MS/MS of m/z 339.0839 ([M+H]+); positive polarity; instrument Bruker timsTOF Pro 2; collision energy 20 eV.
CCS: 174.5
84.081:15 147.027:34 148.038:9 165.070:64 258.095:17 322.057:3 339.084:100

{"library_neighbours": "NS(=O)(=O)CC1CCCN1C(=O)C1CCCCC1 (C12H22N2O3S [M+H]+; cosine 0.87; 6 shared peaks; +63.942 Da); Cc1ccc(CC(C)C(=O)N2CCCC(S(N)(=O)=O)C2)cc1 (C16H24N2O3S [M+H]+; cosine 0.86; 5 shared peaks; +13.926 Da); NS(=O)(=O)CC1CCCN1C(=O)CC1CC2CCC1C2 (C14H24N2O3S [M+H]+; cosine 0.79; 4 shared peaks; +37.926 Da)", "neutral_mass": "338.0759", "candidate_formulas": "C8H15F4N4O4P (-0.2 ppm), C15H18N2O3S2 (+2.2 ppm), C9H21Cl2FN4O2S (+5.9 ppm), C17H16F2O3S (-6.5 ppm), C11H18ClF3O6 (+6.6 ppm); 109 CHNOPSFCl formulas within 10 ppm", "formula": "C15H18N2O3S2", "neutral_losses": "H3N (ammonia) to 322.057", "diagnostic_ions": "84.081 = tetrahydropyridinium (piperidine type)", "smiles": "NS(=O)(=O)C1CCCN(C(=O)Cc2csc3ccccc23)C1"}
